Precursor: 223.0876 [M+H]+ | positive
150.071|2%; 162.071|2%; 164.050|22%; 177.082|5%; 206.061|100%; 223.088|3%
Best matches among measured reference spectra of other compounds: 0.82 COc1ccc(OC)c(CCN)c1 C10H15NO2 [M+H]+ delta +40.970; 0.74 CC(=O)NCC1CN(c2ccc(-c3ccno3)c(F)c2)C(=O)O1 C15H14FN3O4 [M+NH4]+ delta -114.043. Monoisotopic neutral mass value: 222.0805. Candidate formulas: C11H11FN2O2 (-0.6 ppm), C13H15ClO (-3.7 ppm), C14H10N2O (+4.6 ppm); 5 CHNOPSFCl formulas within 5 ppm. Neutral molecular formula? C11H11FN2O2. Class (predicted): Organoheterocyclic compounds > Indoles and derivatives. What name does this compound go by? 6-Fluoro-DL-tryptophan. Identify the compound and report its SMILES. NC(Cc1c[nH]c2cc(F)ccc12)C(=O)O. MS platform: Orbitrap ID-X. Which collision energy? 15% (normalized).
